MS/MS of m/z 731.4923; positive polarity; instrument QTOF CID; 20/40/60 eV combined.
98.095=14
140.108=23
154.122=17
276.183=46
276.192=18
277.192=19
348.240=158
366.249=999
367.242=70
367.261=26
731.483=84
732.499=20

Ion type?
[2M+H]+
Anyone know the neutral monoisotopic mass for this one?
365.2427
Molecular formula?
C18H31N5O3
What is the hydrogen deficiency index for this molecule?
6
2D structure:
CCC(C)(O)CN1CC2(C1)CN(C(=O)CCc1nnc[nH]1)CC(C)(C)O2
